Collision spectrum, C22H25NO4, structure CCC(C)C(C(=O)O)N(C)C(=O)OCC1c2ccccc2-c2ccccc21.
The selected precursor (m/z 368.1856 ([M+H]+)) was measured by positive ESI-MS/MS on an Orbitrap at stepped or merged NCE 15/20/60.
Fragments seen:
```
44.0493,"0.04" C2H6N+
69.0696,"0.06" C5H9+
88.0390,"0.04" C3H6NO2+
100.1118,"0.37" C6H14N+
144.1018,"0.05" C7H14NO2+
146.1174,"0.72" C7H16NO2+
178.0779,"0.51" C14H10+
179.0856,"1.00" C14H11+
```
